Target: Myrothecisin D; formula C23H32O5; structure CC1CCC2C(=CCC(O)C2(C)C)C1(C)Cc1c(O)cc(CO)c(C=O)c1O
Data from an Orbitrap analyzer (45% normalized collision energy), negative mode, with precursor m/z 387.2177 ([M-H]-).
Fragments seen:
strong (>30%): 151.040 [C8H7O3-] 179.035 [C9H7O4-] 180.043 [C9H8O4-]
medium (5-30%): 387.215
weak (<5%): 181.051 [C9H9O4-]
